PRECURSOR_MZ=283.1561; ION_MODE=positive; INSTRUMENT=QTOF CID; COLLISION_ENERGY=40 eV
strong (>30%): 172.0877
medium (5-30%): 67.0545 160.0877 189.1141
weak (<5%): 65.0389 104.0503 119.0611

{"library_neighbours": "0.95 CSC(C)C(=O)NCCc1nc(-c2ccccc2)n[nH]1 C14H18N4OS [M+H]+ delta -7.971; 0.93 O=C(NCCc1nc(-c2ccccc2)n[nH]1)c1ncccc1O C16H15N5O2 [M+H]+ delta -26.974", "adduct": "[M+H]+", "neutral_mass": "282.1481", "formula": "C16H18N4O", "precursor_ion": "C16H19N4O+", "groups": "amide, benzene ring", "smiles": "O=C(NCCc1nc(-c2ccccc2)n[nH]1)C1CC=CC1"}
